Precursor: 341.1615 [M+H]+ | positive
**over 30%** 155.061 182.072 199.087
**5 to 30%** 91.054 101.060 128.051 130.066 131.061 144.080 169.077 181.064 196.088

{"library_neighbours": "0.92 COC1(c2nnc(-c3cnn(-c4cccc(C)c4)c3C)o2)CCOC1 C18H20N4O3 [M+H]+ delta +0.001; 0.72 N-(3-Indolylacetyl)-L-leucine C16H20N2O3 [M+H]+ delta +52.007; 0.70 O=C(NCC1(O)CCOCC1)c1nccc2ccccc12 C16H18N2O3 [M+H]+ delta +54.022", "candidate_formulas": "C9H22FN8O3P (+1.7 ppm), C18H20N4O3 (+2.0 ppm), C14H28O7S (-4.0 ppm), C12H21N8O2P (+5.0 ppm), C13H18F2N8O (-8.6 ppm); 50 CHNOPSFCl formulas within 10 ppm", "formula": "C18H20N4O3", "fragments": "169.077 C11H9N2+, 155.061 C10H7N2+, 101.060 C5H9O2+, 91.054 C7H7+", "groups": "methoxy; benzene ring; pyrazole", "smiles": "COC1(c2nnc(-c3cnn(-c4ccccc4C)c3C)o2)CCOC1", "instrument": "Bruker timsTOF Pro 2", "collision_energy": "60 eV", "ccs": "185.2"}
